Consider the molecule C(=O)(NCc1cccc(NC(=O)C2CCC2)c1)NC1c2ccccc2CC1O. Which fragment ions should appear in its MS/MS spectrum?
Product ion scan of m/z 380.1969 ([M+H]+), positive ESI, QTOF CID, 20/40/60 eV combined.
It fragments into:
strong (>30%): 133.065 [C9H9O+] 188.108 [C12H14NO+] 231.114 [C13H15N2O2+]
medium (5-30%): 105.070 [C8H9+] 106.066 [C7H8N+] 150.092 [C9H12NO+] 205.134 [C12H17N2O+] 248.140 [C13H18N3O2+]
weak (<5%): 79.055 [C6H7+] 115.055 [C9H7+] 149.072 [C8H9N2O+] 160.076 [C10H10NO+]
